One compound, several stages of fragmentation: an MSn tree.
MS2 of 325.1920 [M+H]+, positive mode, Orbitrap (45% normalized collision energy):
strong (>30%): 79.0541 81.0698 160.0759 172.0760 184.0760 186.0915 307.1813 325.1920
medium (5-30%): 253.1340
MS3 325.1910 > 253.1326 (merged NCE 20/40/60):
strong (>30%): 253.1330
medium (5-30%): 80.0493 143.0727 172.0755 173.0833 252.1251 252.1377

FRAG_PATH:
C20H25N2O2+ -(C4H8O)-> C16H17N2O+
Question: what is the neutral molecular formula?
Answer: C20H24N2O2
Question: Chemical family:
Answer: Cinchona alkaloids
Question: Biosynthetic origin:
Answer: Alkaloids > Tryptophan alkaloids
Question: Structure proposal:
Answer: C=CC1CN2CCC1CC2C(O)c1ccnc2ccc(OC)cc12
Question: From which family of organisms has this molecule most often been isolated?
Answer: Rubiaceae
